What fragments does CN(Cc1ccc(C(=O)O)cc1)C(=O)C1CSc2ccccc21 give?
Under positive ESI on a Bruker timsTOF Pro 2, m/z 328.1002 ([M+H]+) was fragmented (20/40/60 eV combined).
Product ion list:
large [above 30% of base peak] | 91.0547 [C7H7+]; 107.0497 [C7H7O+]; 135.0268 [C8H7S+]; 135.0445 [C8H7O2+]; 310.0901 [C18H16NO2S+]
medium [5-30%] | 77.0393 [C6H5+]; 166.0867 [C9H12NO2+]; 269.0636; 328.0999 [C18H18NO3S+]
small [below 5%] | 137.0614; 147.0272 [C9H7S+]; 148.0768 [C9H10NO+]
Ion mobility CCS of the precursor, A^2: 176.5
